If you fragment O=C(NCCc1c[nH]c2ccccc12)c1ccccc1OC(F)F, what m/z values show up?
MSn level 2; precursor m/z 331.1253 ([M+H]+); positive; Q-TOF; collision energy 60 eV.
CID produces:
     Peak m/z intensity (%)         label
-----------------------------------------
       75.023            12         C6H3+
       91.054            16
       95.029            64        C6H4F+
      115.055            33         C9H7+
      117.058            18        C8H7N+
      117.070            42
      123.025            24       C7H4FO+
      127.055            29
      128.054            11
      143.074            55
      144.081           100
Collision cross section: 168.9
